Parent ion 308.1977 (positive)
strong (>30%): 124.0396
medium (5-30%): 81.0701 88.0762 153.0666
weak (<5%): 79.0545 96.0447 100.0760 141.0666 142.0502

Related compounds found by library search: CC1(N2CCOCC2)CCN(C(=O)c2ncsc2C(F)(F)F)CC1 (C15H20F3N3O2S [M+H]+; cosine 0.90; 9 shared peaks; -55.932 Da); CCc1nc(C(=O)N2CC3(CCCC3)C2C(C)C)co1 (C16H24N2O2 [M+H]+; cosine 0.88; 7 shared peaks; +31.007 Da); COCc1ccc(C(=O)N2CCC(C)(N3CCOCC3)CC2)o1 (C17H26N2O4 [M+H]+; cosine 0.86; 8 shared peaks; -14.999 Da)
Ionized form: [M+H]+
Possible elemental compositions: C13H26FN3O4 (-1.0 ppm), C16H25N3O3 (+2.7 ppm), C10H26N7O2P (+6.1 ppm), C13H29N3O3S (-8.3 ppm); 14 CHNOPSFCl formulas within 10 ppm
Provide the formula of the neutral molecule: C16H25N3O3
Translate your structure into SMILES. CCc1nc(C(=O)N2CCC(C)(N3CCOCC3)CC2)co1
Instrument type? Bruker timsTOF Pro 2
CE: 40 eV
Collision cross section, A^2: 167.6
